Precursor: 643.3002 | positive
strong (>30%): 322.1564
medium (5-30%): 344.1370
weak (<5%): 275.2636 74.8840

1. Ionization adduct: [2M+H]+
2. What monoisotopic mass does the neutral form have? 321.1477
3. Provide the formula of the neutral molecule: C19H19N3O2
4. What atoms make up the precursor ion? C38H39N6O4+
5. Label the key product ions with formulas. 322.1564 C19H20N3O2+
6. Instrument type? Bruker timsTOF Pro 2
7. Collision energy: 20 eV
8. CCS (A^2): 242.2
